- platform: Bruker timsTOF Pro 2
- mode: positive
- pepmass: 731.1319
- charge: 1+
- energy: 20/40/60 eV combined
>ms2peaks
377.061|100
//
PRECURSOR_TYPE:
[2M+Na]+
What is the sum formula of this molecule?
C15H18N2O4S2
How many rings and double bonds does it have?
8
